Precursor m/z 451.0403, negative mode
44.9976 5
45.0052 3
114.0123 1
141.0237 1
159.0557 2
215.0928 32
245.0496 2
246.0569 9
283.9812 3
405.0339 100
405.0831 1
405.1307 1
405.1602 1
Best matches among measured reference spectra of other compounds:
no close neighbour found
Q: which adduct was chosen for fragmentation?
[M+HCOO]-
Possible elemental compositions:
C18H16Cl2N4OS (-0.2 ppm), C13H11Cl2F3N8 (-3.7 ppm), C20H10N2O8 (-4.0 ppm); 139 CHNOPSFCl formulas within 5 ppm
Top-ranked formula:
C18H16Cl2N4OS
Calculate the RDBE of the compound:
12
Which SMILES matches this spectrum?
C(NC(=O)c1ccccc1)c1nnc(SCc2ccc(Cl)c(Cl)c2)n1C
Identify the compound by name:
N-({5-[(3,4-dichlorobenzyl)sulfanyl]-4-methyl-4H-1,2,4-triazol-3-yl}methyl)benzamide
MS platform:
Orbitrap ID-X
Collision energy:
NCE 20%
